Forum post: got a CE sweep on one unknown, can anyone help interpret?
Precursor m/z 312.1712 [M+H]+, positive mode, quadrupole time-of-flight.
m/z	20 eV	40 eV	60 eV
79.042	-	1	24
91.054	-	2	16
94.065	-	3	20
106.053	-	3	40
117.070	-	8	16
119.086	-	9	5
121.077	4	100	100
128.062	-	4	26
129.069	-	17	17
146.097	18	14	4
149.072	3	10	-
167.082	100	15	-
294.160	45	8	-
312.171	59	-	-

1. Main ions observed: 294.160 C18H20N3O+, 149.072 C8H9N2O+, 146.097 C10H12N+, 129.069 C10H9+, 128.062 C10H8+, 121.077 C7H9N2+, 117.070 C9H9+, 106.053 C6H6N2+
2. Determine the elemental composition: C18H21N3O2
3. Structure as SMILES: CN(C)c1ccnc(C(=O)N2CCc3ccccc3C2CO)c1
